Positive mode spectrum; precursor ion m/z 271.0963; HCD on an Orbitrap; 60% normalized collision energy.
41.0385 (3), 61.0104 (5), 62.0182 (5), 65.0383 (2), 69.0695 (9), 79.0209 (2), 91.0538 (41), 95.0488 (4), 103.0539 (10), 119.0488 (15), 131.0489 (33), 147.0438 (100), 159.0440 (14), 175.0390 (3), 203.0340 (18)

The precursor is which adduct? [M+H]+. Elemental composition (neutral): C16H14O4. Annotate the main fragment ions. 203.0340 C11H7O4+; 159.0440 C10H7O2+; 69.0695 C5H9+. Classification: Phenylpropanoids and polyketides > Coumarins and derivatives > Furanocoumarins. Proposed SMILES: CC(C)=CCOc1c2ccoc2cc2oc(=O)ccc12. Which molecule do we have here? Isoimperatorin. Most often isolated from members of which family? Apiaceae.
